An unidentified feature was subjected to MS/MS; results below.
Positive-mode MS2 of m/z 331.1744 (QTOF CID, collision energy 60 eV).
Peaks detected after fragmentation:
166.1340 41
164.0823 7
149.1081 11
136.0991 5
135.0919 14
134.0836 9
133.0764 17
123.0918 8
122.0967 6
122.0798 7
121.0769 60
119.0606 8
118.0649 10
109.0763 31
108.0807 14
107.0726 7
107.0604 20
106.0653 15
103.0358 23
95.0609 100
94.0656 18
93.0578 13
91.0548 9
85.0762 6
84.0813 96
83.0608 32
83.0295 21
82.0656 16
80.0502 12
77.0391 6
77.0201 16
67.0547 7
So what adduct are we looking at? [M+H]+. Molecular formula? C15H21F3N4O. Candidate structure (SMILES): Cn1nccc1C1CCN(C(=O)NCC2(C(F)(F)F)CC2)CC1.
